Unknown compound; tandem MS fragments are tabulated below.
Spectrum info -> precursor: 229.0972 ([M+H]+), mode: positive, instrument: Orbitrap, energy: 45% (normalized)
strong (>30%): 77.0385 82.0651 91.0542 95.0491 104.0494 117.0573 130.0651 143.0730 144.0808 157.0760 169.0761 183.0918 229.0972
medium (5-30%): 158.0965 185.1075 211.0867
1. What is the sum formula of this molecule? C13H12N2O2
2. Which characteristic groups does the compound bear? carboxylic acid, benzene ring, pyrazole
3. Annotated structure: O=C(O)c1cnn(-c2ccccc2)c1C1CC1
